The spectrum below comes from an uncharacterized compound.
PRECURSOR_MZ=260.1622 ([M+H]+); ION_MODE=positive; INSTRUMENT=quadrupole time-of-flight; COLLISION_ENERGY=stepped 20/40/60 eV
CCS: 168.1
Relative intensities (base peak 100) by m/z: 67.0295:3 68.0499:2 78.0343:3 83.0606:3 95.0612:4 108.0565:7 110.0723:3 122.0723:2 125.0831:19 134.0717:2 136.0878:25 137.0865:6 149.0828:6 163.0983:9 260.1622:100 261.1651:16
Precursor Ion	C12H18N7+
Formula	C12H17N7
Rdbe	8
Groups	aniline nitrogen; pyrimidine
Smiles	Cc1cc(NC2CCc3nc(C)nn3C2)nc(N)n1
